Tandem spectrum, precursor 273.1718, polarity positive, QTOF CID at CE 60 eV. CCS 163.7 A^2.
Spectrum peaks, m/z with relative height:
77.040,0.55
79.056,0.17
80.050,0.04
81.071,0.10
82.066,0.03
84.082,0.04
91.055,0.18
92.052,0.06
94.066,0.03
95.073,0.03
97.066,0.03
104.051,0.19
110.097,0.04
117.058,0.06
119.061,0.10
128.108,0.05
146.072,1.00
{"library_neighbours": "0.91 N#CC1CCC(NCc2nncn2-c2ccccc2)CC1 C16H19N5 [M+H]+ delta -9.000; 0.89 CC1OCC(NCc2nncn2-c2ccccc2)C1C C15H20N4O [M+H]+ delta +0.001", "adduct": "[M+H]+", "neutral_mass": "272.1637", "formula": "C15H20N4O", "fragments": "146.072 C8H8N3+; 128.108 C7H14NO+; 81.071 C6H9+; 79.056 C6H7+; 77.040 C6H5+", "rdbe": "8", "smiles": "c1ccc(-n2cnnc2CNCC2CCCCO2)cc1"}
